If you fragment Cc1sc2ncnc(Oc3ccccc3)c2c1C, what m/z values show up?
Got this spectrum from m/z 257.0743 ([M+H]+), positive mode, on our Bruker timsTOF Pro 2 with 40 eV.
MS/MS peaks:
M/Z	rel_int	annotation
65.0388	5	C5H5+
77.0387	29	C6H5+
82.0655	4
85.0108	3
92.0496	21
93.0574	16
97.0107	3
99.0265	25
104.0497	20
109.0107	3
126.0378	76
154.0328	100
156.0290	6
181.0437	8	C8H9N2OS+
257.0753	4	C14H13N2OS+
